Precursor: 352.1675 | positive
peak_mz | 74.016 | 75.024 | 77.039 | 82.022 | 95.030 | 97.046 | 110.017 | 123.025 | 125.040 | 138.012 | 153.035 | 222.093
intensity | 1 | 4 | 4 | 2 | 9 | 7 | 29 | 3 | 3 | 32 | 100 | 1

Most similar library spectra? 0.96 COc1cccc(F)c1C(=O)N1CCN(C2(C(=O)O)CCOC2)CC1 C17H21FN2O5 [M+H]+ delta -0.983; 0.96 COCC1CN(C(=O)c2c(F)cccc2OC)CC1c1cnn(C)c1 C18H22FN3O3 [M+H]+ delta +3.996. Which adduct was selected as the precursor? [M+H]+. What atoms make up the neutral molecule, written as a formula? C17H22FN3O4. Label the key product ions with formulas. 153.035 C8H6FO2+, 125.040 C7H6FO+, 123.025 C7H4FO+, 97.046 C6H6F+, 95.030 C6H4F+. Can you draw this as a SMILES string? COc1cccc(F)c1C(=O)N1CCN(C2(C(N)=O)CCOC2)CC1. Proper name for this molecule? 3-[4-(2-fluoro-6-methoxybenzoyl)piperazin-1-yl]oxolane-3-carboxamide. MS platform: Bruker timsTOF Pro 2. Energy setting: 60 eV. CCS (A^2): 182.2.
